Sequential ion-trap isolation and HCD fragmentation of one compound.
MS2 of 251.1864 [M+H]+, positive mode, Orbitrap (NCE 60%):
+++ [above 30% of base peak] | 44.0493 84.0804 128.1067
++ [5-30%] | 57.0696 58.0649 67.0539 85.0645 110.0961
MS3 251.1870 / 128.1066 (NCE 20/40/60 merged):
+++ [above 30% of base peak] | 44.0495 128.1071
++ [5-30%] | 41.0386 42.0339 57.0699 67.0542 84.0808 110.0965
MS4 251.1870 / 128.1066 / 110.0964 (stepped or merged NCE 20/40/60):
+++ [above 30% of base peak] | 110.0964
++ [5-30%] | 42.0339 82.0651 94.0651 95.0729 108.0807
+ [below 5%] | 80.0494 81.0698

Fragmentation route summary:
C13H23N4O+, minus C6H9N3 gives C7H14NO+, minus H2O gives C7H12N+
formula	C13H22N4O
smiles	CC1CN(Cc2nnc(C3CC3)n2C)CCC1O
